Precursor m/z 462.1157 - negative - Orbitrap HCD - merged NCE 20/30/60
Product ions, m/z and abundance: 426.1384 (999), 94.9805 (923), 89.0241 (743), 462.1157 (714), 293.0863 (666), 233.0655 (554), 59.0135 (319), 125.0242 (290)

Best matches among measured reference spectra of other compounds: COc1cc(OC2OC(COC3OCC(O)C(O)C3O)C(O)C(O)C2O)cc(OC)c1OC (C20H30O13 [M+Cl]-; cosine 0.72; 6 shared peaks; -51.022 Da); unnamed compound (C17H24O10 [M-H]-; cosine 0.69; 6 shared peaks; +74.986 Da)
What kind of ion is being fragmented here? [M+Cl]-
Molecular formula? C19H25NO10
Which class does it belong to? Organic oxygen compounds > Organooxygen compounds > Carbohydrates and carbohydrate conjugates
Resolved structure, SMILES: OCC1(O)COC(OCC2OC(Oc3c[nH]c4ccccc34)C(O)C(O)C2O)C1O
